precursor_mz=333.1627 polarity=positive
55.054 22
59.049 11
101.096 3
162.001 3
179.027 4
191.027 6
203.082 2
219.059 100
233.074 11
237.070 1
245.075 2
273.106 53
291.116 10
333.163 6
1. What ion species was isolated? [M+H]+
2. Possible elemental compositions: C17H26ClFO3 (-0.1 ppm), C18H24N2O2S (-1.3 ppm), C11H24N8S2 (-3.3 ppm), C13H27F3N2S2 (-4.1 ppm); 26 CHNOPSFCl formulas within 5 ppm
3. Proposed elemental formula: C18H24N2O2S
4. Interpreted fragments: 291.116 C15H19N2O2S+, 273.106 C15H17N2OS+, 233.074 C12H13N2OS+, 219.059 C11H11N2OS+, 191.027 C9H7N2OS+, 179.027 C8H7N2OS+, 59.049 C3H7O+, 55.054 C4H7+
5. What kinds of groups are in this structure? thioether, benzene ring, pyrimidine
6. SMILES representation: CC(C)OCCCn1c(SCC2CC2)nc2ccccc2c1=O
7. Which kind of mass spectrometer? Orbitrap ID-X
8. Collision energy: NCE 30%
